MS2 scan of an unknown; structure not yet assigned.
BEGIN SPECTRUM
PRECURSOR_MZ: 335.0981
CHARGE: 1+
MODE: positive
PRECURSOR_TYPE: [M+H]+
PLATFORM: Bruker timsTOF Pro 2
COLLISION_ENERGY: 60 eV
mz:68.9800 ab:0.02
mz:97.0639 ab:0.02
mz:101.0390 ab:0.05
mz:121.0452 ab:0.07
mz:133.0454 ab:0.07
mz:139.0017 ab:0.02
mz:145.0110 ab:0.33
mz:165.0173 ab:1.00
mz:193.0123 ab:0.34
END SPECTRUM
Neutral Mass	334.0900
Precursor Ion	C15H16FN4O2S+
Fragments	193.0123 C10H6FOS+; 165.0173 C9H6FS+; 145.0110 C9H5S+
Formula	C15H15FN4O2S
Rdbe	10
Groups	amide, alcohol, benzene ring, thiophene, aryl fluoride
Smiles	Cc1nc(C(CO)NC(=O)c2sc3cccc(F)c3c2C)n[nH]1
